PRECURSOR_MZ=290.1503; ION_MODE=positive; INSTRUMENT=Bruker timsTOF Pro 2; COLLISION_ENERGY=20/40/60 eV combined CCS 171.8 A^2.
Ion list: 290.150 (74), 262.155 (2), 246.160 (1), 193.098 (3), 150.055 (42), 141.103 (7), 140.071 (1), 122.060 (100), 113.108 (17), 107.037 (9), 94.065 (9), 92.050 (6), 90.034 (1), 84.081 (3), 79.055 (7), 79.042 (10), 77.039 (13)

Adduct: [M+H]+
Fragments: 150.055 C8H8NO2+; 141.103 C7H13N2O+; 122.060 C7H8NO+; 113.108 C6H13N2+; 107.037 C6H5NO+; 94.065 C6H8N+; 79.042 C5H5N+; 77.039 C6H5+
Formula: C15H19N3O3
Smiles: COc1cccc(CC(=O)N2CCN(C3CC3)C(=O)C2)n1
